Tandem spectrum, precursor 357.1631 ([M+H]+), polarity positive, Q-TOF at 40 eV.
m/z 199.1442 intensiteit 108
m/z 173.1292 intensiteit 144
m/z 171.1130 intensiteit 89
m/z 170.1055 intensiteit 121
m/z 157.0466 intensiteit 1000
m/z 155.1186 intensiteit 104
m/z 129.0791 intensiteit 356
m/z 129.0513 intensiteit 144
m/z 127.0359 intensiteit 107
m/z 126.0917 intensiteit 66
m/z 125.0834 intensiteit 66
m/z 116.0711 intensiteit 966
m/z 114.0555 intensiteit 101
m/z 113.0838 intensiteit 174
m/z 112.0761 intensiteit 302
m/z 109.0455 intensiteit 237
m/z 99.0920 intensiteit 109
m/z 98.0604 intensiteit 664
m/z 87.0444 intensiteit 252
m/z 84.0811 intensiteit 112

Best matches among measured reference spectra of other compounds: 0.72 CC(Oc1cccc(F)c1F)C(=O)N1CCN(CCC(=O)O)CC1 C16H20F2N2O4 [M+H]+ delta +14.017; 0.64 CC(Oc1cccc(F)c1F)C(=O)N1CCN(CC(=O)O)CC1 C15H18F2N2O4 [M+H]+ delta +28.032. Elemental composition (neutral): C17H22F2N2O4. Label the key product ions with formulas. 157.0466 C8H7F2O+, 129.0791 C6H11NO2+, 116.0711 C5H10NO2+, 112.0761 C6H10NO+, 98.0604 C5H8NO+. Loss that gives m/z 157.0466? C9H16N2O3. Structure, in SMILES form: CC(Oc1cccc(F)c1F)C(=O)N1CCN(CCCC(=O)O)CC1.
